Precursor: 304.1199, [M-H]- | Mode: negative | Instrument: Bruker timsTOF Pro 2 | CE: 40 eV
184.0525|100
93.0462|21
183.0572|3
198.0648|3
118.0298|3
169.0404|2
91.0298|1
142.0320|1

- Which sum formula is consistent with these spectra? C17H15N5O
- Annotated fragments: 184.0525 C10H6N3O-; 93.0462 C5H5N2-
- Which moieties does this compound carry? benzene ring, pyridine, furan, pyrimidine
- In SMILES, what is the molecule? c1ccc(NCCNc2ncnc3c2oc2ccccc23)nc1
